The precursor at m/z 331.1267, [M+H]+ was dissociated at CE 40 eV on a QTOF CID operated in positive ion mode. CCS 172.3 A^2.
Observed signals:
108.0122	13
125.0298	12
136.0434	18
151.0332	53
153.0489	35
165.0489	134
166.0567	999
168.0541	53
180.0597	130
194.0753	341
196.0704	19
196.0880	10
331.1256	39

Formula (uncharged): C13H22N4O2S2. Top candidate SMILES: CCN(CC)S(=O)(=O)N(C)Cc1c(C)nc2sc(C)cn12.
